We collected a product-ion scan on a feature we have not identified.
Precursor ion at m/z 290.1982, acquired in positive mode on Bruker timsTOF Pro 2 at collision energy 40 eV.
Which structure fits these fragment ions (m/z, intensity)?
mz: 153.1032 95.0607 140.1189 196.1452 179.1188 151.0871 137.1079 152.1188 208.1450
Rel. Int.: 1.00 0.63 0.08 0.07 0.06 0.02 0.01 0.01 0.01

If [M+H]+ is correct, the neutral compound is 290.1982 - 1.0073 = 289.1909 Da.
At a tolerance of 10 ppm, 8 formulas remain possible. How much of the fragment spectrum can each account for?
C12H24FN5O2 -1.7 ppm, 99%
C15H23N5O +2.3 ppm, 100%
C13H28N3O2P -3.4 ppm, 99%
C14H27NO5 +6.9 ppm, 9%
C12H27N5OS -9.4 ppm, 95%
Parsimony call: C15H23N5O (+2.3 ppm, RDBE 7) beats C12H24FN5O2, which covers the fragments equally but needs more heteroatom kinds.
Main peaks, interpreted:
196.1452 C10H18N3O+, loss of C5H6N2
179.1188 C10H15N2O+, loss of C5H9N3
153.1032 C8H13N2O+, loss of C7H11N3
140.1189 C7H14N3+, loss of C8H10N2O
95.0607 C5H7N2+, loss of C10H17N3O
All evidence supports C15H23N5O with the connectivity CCc1nnc(C2CCCN(CCc3cn[nH]c3)C2C)o1.
